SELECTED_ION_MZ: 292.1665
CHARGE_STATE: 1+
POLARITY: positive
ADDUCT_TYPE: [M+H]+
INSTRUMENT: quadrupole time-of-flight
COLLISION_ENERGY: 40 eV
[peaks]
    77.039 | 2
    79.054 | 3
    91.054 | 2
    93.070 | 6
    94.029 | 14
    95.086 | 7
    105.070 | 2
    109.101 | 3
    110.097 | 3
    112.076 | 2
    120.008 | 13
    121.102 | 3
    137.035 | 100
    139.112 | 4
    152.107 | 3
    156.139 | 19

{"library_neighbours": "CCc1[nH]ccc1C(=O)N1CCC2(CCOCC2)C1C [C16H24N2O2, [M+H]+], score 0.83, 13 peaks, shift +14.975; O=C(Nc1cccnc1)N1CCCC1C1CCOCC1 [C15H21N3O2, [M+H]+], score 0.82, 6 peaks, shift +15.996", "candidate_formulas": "C8H21N9OS (+0.8 ppm), C15H21N3O3 (+3.2 ppm), C9H22N7O2P (+6.7 ppm), C10H21F4N3O2 (+7.7 ppm), C8H18FN9O2 (+8.5 ppm); 15 CHNOPSFCl formulas within 10 ppm", "formula": "C15H21N3O3", "fragments": "156.139 C9H18NO+, 137.035 C6H5N2O2+, 94.029 C5H4NO+", "smiles": "CC1N(C(=O)c2cc(C(N)=O)c[nH]2)CCC12CCOCC2"}
